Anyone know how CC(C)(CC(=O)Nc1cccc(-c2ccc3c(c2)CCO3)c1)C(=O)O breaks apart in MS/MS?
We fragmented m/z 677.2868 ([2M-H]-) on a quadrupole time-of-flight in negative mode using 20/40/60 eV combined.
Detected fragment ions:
127.041	14 "C6H7O3-"
210.093	21 "C14H12NO-"
294.151	8 "C19H20NO2-"
320.131	10 "C20H18NO3-"
338.141	100 "C20H20NO4-"
Ion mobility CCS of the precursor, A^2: 247.8
